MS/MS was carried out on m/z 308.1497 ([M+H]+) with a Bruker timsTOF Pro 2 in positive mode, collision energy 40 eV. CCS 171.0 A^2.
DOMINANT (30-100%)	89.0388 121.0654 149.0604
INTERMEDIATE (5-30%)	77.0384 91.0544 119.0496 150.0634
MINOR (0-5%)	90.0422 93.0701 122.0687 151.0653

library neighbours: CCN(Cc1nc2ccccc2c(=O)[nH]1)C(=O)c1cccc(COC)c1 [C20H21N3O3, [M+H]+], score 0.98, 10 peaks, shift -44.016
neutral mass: 307.1420
formula: C16H21NO5
precursor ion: C16H22NO5+
fragments: 149.0604 C9H9O2+, 121.0654 C8H9O+, 89.0388 C7H5+
smiles: COCc1cccc(C(=O)N(CC(=O)O)C2CCOCC2)c1
